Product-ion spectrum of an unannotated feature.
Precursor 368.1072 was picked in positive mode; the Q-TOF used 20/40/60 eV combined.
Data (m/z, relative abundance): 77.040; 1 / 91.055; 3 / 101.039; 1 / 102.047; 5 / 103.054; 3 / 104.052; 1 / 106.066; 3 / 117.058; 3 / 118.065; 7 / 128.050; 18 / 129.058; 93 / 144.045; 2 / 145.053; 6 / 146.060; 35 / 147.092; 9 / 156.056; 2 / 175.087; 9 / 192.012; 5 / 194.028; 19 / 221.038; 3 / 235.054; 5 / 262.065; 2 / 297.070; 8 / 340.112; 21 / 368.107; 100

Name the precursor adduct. [M+H]+. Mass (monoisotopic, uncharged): 367.0991. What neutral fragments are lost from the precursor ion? CO (carbon monoxide) to 340.112. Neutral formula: C19H17N3O3S. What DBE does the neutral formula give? 13. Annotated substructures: lactam, sulfonamide, benzene ring, pyridine, piperazine. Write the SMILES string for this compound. O=C1NCCN(S(=O)(=O)c2cccc3cnccc23)C1c1ccccc1.
